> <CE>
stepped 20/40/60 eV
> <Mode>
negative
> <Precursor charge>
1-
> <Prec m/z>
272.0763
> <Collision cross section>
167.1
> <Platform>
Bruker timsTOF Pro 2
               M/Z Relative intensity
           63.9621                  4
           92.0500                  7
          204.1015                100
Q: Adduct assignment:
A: [M-H]-
Q: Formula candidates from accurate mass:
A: C12H16FNO3S (+0.3 ppm), C9H14F3NO5 (+4.3 ppm), C8H16FNO8 (-8.9 ppm); 29 CHNOPSFCl formulas within 10 ppm
Q: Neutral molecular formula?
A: C12H16FNO3S
Q: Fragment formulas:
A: 63.9621 O2S-
Q: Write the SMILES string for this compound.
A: O=S(=O)(Cc1ccccc1F)NCC1(CO)CC1
Q: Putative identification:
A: 1-(2-fluorophenyl)-N-{[1-(hydroxymethyl)cyclopropyl]methyl}methanesulfonamide
